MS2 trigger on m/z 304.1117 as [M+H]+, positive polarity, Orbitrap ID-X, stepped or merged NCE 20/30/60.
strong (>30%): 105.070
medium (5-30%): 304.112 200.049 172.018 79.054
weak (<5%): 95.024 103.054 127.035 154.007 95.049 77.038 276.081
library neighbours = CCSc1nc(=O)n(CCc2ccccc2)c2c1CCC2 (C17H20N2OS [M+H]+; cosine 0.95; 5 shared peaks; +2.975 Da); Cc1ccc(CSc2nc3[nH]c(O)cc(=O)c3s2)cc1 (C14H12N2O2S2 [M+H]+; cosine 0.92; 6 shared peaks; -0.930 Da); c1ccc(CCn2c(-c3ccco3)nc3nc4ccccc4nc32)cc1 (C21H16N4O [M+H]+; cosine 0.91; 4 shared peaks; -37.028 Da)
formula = C15H17N3O2S
fragments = 200.049 C7H10N3O2S+; 172.018 C5H6N3O2S+; 105.070 C8H9+; 103.054 C8H7+; 79.054 C6H7+
smiles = CCOC(=O)c1cnc(SCc2ccc(C)cc2)nc1N
